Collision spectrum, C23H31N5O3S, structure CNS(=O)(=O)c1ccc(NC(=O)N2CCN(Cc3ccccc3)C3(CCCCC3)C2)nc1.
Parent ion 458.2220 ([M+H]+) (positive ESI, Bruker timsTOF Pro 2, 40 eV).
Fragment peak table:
{"mz_values": [91.055, 95.086, 134.097, 138.128, 140.144, 185.002, 189.103, 214.029, 245.202, 257.071, 271.182, 351.150],
 "intensity_values": [19, 6, 44, 16, 18, 3, 13, 100, 58, 6, 8, 13],
 "annotation": ["C7H7+", "C7H11+", "C9H12N+", "C9H16N+", "C9H18N+", "C6H5N2O3S+", "C11H13N2O+", "", "C16H25N2+", "C9H13N4O3S+", "C17H23N2O+", "C16H23N4O3S+"]}
CCS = 217.4
